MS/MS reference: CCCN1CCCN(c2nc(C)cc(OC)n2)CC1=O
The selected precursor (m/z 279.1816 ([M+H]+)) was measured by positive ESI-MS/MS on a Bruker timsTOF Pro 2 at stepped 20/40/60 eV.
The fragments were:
mz: [279.182, 166.098, 180.114, 194.130, 154.098, 123.056, 86.097, 251.187, 98.097, 152.082, 180.077, 100.112]
relInt: [100, 51, 27, 20, 18, 15, 14, 12, 10, 9, 5, 4]
CCS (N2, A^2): 161.5
